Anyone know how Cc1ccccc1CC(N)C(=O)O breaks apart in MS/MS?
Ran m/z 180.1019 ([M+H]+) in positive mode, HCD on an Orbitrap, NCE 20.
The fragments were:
(117.0696,11)[C9H9+] (121.0645,5)[C8H9O+] (134.0961,100)[C9H12N+] (145.0645,16)[C10H9O+] (163.0752,5)[C10H11O2+] (180.1019,4)[C10H14NO2+]
